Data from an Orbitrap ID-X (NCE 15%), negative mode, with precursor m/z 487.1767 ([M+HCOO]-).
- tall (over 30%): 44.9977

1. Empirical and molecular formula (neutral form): C21H26N6O3S
2. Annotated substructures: methoxy, sulfonamide, benzene ring, piperazine, imidazole, pyrimidine
3. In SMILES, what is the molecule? COc1cc(S(=O)(=O)N2CCN(c3cc(-n4ccnc4C)ncn3)CC2)c(C)cc1C
